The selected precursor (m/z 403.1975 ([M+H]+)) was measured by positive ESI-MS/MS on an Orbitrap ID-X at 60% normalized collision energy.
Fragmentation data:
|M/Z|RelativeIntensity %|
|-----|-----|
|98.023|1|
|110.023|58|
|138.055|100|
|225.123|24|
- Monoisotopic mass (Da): 402.1903
- Calculated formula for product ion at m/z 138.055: C7H8NO2+
- Suggest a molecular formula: C20H26N4O5
- What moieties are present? amide; lactam; tertiary amine; morpholine
- What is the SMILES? Cc1cc(N2CC34C=CC(O3)C(C(=O)NCCCN3CCOCC3)C4C2=O)no1
